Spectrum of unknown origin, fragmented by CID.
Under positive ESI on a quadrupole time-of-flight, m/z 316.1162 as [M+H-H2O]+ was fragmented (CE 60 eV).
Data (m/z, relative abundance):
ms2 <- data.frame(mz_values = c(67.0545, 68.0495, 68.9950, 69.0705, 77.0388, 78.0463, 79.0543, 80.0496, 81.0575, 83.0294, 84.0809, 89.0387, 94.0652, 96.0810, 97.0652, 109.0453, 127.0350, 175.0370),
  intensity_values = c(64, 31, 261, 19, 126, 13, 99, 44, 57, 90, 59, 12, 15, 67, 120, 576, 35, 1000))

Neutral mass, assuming [M+H-H2O]+: 316.1162 + 17.0033 = 333.1195 Da.
With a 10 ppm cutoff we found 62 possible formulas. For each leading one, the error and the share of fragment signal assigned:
C8H18F3N7O2S 0.0 ppm, 100%
C15H18F3NO4 +2.1 ppm, 100%
C9H19F3N5O3P +5.2 ppm, 100%
C13H15F4N5O -5.4 ppm, 100%
C8H15F4N7O3 +6.7 ppm, 100%
C13H15F4N5O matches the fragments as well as C15H18F3NO4; still, the formula is C15H18F3NO4 (+2.1 ppm, RDBE 6).
Main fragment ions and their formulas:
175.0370 C8H6F3O+, loss of C7H11NO2
97.0652 C6H9O+, loss of C9H8F3NO2
96.0810 C6H10N+, loss of C9H7F3O3
84.0809 C5H10N+, loss of C10H7F3O3
81.0575 C5H7N+, loss of C10H10F3O3
79.0543 C6H7+, loss of C9H10F3NO3
77.0388 C6H5+, loss of C9H12F3NO3; phenyl
68.9950 CF3+, loss of C14H17NO3
67.0545 C5H7+, loss of C10H10F3NO3
Here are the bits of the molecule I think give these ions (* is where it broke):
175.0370 *Cc1ccc(OC(F)(F)F)cc1
97.0652 *CC1(*)CCOCC1
79.0543 *c1ccc(*)cc1
77.0388 *c1ccc(*)cc1
All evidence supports C15H18F3NO4 with the connectivity c1(CC(=O)NCC2(O)CCOCC2)ccc(OC(F)(F)F)cc1.
